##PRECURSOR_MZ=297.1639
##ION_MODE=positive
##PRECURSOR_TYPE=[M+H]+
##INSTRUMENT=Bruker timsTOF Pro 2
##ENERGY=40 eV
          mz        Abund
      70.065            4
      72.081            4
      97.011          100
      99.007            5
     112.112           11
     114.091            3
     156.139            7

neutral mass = 296.1558
precursor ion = C15H25N2O2S+
fragments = 156.139 C9H18NO+, 112.112 C7H14N+, 97.011 C5H5S+
formula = C15H24N2O2S
rdbe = 5
groups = amide, tertiary amine, thiophene
smiles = CC(C)N(CC(=O)NCc1cccs1)C1CCOCC1
